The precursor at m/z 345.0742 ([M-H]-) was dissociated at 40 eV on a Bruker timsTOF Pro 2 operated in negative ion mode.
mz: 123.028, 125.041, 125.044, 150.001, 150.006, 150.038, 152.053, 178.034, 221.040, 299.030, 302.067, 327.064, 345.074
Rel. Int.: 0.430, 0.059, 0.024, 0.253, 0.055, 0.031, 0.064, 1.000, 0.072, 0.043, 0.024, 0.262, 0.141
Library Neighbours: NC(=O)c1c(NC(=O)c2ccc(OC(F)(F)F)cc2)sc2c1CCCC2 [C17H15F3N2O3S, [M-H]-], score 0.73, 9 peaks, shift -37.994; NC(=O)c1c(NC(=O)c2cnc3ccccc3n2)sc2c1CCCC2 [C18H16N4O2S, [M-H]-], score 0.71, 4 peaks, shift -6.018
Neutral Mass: 346.0810
Candidate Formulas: C17H18N2O2S2 (+1.5 ppm), C15H20FO4PS (+3.1 ppm), C12H16FN4O5P (-8.0 ppm), C15H17F2O5P (+9.6 ppm); 109 CHNOPSFCl formulas within 10 ppm
Formula: C17H18N2O2S2
Neutral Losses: H2O (water) to 327.064
Groups: amide; thiophene
Smiles: C1CCc2sc(C(=O)Nc3sc4c(c3C(N)=O)CCCC4)cc21
